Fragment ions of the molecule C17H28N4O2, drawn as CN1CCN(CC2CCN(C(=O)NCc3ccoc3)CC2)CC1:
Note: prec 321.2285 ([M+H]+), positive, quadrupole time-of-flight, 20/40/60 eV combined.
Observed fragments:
(98.0967 100.0) (C6H12N+)
(321.2289 58.9) (C17H29N4O2+)
(224.1764 13.3) (C12H22N3O+)
(221.1290 12.3) (C12H17N2O2+)
(113.1078 6.3) (C6H13N2+)
(81.0336 6.2) (C5H5O+)
(198.1971 5.7) (C11H24N3+)
(70.0652 4.9) (C4H8N+)
(178.1232 2.2) (C11H16NO+)
